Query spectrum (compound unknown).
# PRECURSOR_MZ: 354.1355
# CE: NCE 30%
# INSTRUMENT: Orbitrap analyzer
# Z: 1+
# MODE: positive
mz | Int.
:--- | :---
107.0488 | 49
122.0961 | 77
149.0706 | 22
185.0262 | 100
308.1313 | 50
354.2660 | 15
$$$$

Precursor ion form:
[M+H-H2O]+
Theoretical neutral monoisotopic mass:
371.1403
Determine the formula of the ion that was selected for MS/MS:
C17H24NO5S+
Molecular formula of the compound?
C17H25NO6S
Annotated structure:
COCc1cccc(S(=O)(=O)N2CCC(O)(C(C)(C)C(=O)O)CC2)c1
Q: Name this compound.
2-{4-hydroxy-1-[3-(methoxymethyl)benzenesulfonyl]piperidin-4-yl}-2-methylpropanoic acid
